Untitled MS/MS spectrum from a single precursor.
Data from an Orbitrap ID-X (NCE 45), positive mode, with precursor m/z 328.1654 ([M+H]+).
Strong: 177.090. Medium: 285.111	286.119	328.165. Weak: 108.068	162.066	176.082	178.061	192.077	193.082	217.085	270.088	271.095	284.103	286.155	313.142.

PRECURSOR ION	C18H22N3O3+
FORMULA	C18H21N3O3
SMILES	CCCOc1cccc(Oc2cc3c(cc2N)n(C)c(=O)n3C)c1
